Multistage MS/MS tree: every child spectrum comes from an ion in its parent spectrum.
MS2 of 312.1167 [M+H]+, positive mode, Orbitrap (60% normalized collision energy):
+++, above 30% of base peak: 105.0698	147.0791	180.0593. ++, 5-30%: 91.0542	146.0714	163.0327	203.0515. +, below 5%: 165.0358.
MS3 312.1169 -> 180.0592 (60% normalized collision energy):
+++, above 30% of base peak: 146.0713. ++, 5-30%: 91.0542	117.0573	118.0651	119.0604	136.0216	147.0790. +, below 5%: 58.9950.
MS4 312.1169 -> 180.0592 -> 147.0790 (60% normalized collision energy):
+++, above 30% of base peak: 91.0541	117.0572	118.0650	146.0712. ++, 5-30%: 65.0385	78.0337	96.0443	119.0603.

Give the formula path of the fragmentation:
C17H18N3OS+ -(C9H8O)-> C8H10N3S+ -(HS)-> C8H9N3+
Identify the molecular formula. C17H17N3OS
Output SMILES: Cc1sc(-c2ccn[nH]2)cc1NC(=O)CCc1ccccc1
Name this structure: N-[2-METHYL-5-(1H-PYRAZOL-5-YL)THIOPHEN-3-YL]-3-PHENYLPROPANAMIDE
